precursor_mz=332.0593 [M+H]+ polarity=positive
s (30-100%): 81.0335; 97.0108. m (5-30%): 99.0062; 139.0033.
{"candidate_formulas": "C16H13NO5S (+1.8 ppm), C13H11F2NO7 (+5.0 ppm), C12H7ClFN9 (+7.0 ppm), C9H18NO8PS (+8.9 ppm), C14H12F3NO3S (+9.1 ppm); 86 CHNOPSFCl formulas within 10 ppm", "formula": "C16H13NO5S", "fragments": "139.0033 C6H3O4+, 97.0108 C5H5S+, 81.0335 C5H5O+", "groups": "carboxylic acid; amide; furan; thiophene", "smiles": "O=C(O)c1ccc(C(=O)N(Cc2ccco2)Cc2cccs2)o1", "instrument": "Bruker timsTOF Pro 2", "collision_energy": "40 eV", "ccs": "171.0"}
